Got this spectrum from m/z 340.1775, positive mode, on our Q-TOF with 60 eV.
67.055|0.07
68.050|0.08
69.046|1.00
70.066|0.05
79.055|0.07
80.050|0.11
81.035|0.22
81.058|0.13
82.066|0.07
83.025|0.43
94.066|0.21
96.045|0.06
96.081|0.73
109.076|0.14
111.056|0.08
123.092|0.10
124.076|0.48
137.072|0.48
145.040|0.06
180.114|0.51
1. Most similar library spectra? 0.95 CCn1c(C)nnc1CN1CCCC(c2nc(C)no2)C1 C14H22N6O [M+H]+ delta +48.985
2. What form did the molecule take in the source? [M+H]+
3. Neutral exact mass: 339.1695
4. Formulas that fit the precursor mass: C18H21N5O2 (+2.1 ppm), C16H26N3O3P (-2.8 ppm), C12H23F2N5O4 (-4.7 ppm), C13H27FN3O4P (-6.2 ppm), C15H31ClNO3P (-8.2 ppm); 33 CHNOPSFCl formulas within 10 ppm
5. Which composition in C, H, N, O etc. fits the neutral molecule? C18H21N5O2
6. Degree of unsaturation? 11
7. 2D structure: Cc1noc(C2CCCN(CCC(=O)Nc3ccccc3C#N)C2)n1
8. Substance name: N-(2-cyanophenyl)-3-[3-(3-methyl-1,2,4-oxadiazol-5-yl)piperidin-1-yl]propanamide
